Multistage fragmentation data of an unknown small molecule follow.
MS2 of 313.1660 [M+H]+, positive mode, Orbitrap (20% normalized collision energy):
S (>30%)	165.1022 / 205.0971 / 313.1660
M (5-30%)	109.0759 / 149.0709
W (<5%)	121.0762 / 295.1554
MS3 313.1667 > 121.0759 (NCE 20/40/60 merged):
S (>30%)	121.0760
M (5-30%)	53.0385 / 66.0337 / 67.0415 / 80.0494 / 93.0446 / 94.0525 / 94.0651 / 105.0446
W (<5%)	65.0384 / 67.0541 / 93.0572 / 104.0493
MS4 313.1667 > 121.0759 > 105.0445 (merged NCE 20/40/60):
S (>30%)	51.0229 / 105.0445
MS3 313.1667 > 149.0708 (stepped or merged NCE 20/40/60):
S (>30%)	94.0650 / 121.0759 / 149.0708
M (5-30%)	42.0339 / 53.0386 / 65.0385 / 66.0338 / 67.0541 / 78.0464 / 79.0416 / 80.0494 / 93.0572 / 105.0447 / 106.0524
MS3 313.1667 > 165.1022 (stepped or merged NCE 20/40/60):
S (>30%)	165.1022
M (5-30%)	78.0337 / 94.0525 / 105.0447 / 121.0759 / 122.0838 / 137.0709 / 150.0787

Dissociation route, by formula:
C17H21N4O2+ -(C10H12N2O2)-> C7H9N2+ -(CH4)-> C6H5N2+
C17H21N4O2+ -(C9H12N2O)-> C8H9N2O+
C17H21N4O2+ -(C8H8N2O)-> C9H13N2O+
Question: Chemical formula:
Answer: C17H20N4O2
Question: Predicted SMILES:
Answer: COc1cnc2c(c1)CCCN2C(=O)C1CC1c1ccnn1C
